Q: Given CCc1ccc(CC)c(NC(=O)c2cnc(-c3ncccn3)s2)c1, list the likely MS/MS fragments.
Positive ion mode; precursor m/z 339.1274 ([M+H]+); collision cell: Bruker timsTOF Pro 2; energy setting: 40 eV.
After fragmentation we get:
120.057:9 137.018:5 164.029:100[C7H6N3S+] 190.008:2[C8H4N3OS+] 339.128:4[C18H19N4OS+]
Ion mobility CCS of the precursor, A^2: 179.9
